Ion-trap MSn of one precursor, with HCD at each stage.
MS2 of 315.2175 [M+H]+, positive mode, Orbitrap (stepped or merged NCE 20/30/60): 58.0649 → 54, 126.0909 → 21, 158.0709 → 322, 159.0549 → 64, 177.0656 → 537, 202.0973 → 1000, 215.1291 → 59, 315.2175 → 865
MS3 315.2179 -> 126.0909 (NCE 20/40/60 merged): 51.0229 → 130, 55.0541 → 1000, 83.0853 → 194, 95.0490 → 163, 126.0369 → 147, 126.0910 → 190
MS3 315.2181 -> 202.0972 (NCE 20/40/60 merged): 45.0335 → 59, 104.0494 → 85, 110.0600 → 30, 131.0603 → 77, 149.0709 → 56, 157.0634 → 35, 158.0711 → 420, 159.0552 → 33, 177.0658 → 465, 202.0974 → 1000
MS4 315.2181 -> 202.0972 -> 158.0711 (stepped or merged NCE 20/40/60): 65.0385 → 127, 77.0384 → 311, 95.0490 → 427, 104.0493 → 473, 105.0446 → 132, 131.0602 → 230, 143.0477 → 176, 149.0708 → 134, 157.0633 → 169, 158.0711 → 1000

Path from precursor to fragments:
C18H27N4O+ -(C11H15N3)-> C7H12NO+
C18H27N4O+ -(C7H15N)-> C11H12N3O+ -(C2H4O)-> C9H8N3+
Q: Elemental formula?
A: C18H26N4O
Q: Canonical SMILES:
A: Cc1ccn2cc(C(=O)NCCN(C)C3CCCCC3)nc2c1
